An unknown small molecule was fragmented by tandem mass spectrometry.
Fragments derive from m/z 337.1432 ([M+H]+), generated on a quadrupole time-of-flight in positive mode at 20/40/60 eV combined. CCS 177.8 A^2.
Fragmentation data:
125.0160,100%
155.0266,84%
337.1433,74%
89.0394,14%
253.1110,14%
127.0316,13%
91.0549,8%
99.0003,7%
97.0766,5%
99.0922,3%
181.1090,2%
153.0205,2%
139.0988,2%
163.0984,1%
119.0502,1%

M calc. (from [M+H]+): 337.1432 - 1.0073 = 336.1359 Da
Taking C16H21ClN4O2 from the 63 candidates at 10 ppm (+1.8 ppm error, RDBE 8).
Given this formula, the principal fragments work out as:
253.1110 C13H18ClN2O+, loss of C3H4N2O
155.0266 C8H8ClO+, loss of C8H14N4O
127.0316 C7H8Cl+, loss of C9H14N4O2
125.0160 C7H6Cl+, loss of C9H16N4O2; chlorobenzyl
99.0003 C5H4Cl+, loss of C11H18N4O2
97.0766 C5H9N2+, loss of C11H13ClN2O2
91.0549 C7H7+, loss of C9H15ClN4O2; benzyl/tropylium
89.0394 C7H5+, loss of C9H17ClN4O2
Annotation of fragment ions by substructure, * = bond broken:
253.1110 *CN1CCN(Cc2c(Cl)cccc2OC)CC1
155.0266 *Cc1c(Cl)cccc1OC
127.0316 *Cc1c(*)cccc1Cl
125.0160 *Cc1c(*)cccc1Cl
In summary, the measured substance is COc1cccc(Cl)c1CN1CCN(Cc2noc(C)n2)CC1, of composition C16H21ClN4O2.
